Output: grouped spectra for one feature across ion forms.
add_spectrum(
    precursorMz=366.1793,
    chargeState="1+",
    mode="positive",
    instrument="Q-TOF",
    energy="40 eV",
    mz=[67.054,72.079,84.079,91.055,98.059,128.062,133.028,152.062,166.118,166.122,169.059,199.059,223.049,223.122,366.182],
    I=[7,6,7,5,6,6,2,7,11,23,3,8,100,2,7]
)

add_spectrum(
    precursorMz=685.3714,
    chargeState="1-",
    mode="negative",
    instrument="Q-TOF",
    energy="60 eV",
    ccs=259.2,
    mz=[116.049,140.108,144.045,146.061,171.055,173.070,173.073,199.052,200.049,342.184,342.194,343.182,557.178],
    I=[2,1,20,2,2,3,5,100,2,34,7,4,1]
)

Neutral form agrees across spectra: 343.1901 from 366.1793 as [M+Na]+; 343.1893 from 685.3714 as [2M-H]-.
1. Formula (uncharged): C19H25N3O3
2. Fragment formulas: from the [M+Na]+ precursor, 223.049 C11H8N2NaO2+, 166.122 C10H16NO+, 84.079 C5H10N+, 72.079 C4H10N+, 67.054 C5H7+
3. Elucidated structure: CN(CC1CCCCC1O)C(=O)NCc1cc(=O)[nH]c2ccccc12
4. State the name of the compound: 3-[(2-hydroxycyclohexyl)methyl]-3-methyl-1-[(2-oxo-1,2-dihydroquinolin-4-yl)methyl]urea
